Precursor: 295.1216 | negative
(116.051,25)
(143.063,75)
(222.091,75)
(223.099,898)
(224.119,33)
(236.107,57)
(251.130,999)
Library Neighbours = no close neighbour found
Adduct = [M-H]-
Candidate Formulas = C10H18F2N4O4 (-2.5 ppm), C13H25FO2S2 (+3.0 ppm), C8H21ClN8S (-3.3 ppm), C16H16N4O2 (+5.2 ppm), C11H16F4N4O (+9.6 ppm); 28 CHNOPSFCl formulas within 10 ppm
Formula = C16H16N4O2
Fragments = 251.130 C15H15N4-; 223.099 C13H11N4-; 143.063 C9H7N2-
Neutral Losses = CO2 (carbon dioxide) to 251.130
Groups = carboxylic acid; benzene ring; pyrazole
Smiles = CCn1ncc(-c2nn(-c3ccccc3)cc2C(=O)O)c1C
Instrument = Bruker timsTOF Pro 2
Collision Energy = 20 eV
Ccs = 178.8
